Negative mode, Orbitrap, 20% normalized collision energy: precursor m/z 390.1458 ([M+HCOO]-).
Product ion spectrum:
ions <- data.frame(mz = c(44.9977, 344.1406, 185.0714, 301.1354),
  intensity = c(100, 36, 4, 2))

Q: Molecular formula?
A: C21H19N3O2
Q: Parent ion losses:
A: CH2O2 (formic acid from the adduct) to 344.1406
Q: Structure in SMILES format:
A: Cc1ccnc2ccc(C(=O)N3Cc4ccccc4CC3C(N)=O)cc12
